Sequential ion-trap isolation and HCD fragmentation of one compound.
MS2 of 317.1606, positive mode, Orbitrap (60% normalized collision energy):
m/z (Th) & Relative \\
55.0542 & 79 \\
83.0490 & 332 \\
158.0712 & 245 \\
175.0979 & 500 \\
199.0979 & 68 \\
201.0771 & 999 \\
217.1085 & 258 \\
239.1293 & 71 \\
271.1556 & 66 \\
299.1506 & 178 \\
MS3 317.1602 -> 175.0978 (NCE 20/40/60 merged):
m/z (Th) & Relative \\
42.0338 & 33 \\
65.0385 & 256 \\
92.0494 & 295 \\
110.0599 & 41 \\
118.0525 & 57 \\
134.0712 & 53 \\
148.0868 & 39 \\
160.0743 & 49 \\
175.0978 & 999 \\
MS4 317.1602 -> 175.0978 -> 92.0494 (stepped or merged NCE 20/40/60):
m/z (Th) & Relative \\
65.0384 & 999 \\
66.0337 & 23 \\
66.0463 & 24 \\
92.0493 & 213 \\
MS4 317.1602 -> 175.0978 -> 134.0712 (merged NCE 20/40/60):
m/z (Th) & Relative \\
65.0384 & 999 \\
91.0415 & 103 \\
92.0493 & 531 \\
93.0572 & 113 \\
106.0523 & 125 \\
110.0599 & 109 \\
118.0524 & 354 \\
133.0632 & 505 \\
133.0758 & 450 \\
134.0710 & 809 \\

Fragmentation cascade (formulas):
C16H21N4O3+ -(C7H10O3)-> C9H11N4+ -(C3H5N3)-> C6H6N+
C16H21N4O3+ -(C7H10O3)-> C9H11N4+ -(C2H3N)-> C7H8N3+
{"adduct": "[M+H]+", "formula": "C16H20N4O3", "smiles": "Cn1cnnc1-c1cccc(NC(=O)CC(C)(C)CC(=O)O)c1"}
